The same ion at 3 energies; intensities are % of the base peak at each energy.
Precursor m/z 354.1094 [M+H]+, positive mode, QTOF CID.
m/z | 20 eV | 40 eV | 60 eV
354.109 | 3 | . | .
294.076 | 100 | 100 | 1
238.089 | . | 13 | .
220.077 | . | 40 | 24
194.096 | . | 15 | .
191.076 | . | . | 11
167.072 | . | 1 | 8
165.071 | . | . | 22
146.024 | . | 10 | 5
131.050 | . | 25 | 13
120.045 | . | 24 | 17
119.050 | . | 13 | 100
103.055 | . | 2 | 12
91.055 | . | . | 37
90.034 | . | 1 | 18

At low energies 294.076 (C17H12NO4+) dominates the spectrum; 119.050 (C8H7O+) does so at high energies.
Fragments	294.076 C17H12NO4+; 238.089 C15H12NO2+; 220.077 C15H10NO+; 194.096 C14H12N+; 146.024 C8H4NO2+; 131.050 C9H7O+; 120.045 C7H6NO+; 119.050 C8H7O+
Formula	C18H15N3O5
Smiles	c1cc(NC(=O)C2Cc3ccccc3C(=O)O2)cc(C(=O)NC(N)=O)c1
